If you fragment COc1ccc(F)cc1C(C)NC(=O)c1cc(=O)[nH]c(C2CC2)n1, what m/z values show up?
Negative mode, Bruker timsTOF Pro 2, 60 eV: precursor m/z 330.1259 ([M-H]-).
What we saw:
66.000/3  66.036/100  68.014/2 [C3H2NO-]  93.010/13 [C4HN2O-]  108.046/3
109.040/6 [C5H5N2O-]  111.026/73 [C6H4FO-]  118.032/3  133.039/7 [C7H5N2O-]  133.043/12
135.056/46 [C7H7N2O-]  152.048/3  160.059/3  188.046/38 [C9H6N3O2-]  188.053/6
Ion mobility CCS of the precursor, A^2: 185.1
